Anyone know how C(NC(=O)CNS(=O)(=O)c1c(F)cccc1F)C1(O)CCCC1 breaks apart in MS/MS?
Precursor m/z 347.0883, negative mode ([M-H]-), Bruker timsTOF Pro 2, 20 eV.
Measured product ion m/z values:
strong (>30%): 347.0885
medium (5-30%): 113.0211 158.9923 169.0986 176.9819 179.0624 190.1036 233.0603 254.0655 263.1201 327.0821
weak (<5%): 72.0097 150.0362 176.0390 186.0029 208.1141
